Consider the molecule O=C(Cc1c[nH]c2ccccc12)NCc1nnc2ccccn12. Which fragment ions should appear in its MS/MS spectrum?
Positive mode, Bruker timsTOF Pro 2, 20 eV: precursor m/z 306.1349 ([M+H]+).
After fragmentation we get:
120.0561 6 C6H6N3+
130.0659 5 C9H8N+
132.0562 27 C7H6N3+
149.0828 100 C7H9N4+
261.1131 3
306.1356 52 C17H16N5O+
Collision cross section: 166.1
